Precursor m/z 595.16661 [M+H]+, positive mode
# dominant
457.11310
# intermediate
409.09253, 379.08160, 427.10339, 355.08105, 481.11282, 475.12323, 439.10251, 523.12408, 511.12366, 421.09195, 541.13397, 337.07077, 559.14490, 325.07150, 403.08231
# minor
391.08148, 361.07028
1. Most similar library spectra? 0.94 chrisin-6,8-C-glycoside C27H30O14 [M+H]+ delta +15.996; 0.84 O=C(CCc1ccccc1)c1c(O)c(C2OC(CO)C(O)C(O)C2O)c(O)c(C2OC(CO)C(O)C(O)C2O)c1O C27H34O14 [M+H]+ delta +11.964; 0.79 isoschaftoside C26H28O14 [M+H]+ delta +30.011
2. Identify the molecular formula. C27H30O15
3. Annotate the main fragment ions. 457.11310 C23H21O10+, 427.10339 C22H19O9+, 409.09253 C22H17O8+, 379.08160 C21H15O7+, 355.08105 C19H15O7+
4. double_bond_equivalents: 13
5. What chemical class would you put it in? Phenylpropanoids and polyketides > Isoflavonoids > Isoflavonoid C-glycosides
6. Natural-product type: Shikimates and Phenylpropanoids; Isoflavonoids
7. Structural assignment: O=c1c(-c2ccc(O)cc2)coc2c(C3OC(CO)C(O)C(O)C3O)c(O)c(C3OC(CO)C(O)C(O)C3O)c(O)c12
8. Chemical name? Paniculatin
9. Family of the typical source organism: Rutaceae
10. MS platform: Orbitrap ID-X
11. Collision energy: 20% (normalized)
